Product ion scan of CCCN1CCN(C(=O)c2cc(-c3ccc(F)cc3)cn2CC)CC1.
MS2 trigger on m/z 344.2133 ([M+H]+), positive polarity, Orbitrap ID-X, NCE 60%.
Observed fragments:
146.0527 9
160.0557 10 C10H7FN+
161.0762 10
171.0606 8 C12H8F+
188.0507 10 C11H7FNO+
188.0871 31 C12H11FN+
216.0821 100 C13H11FNO+
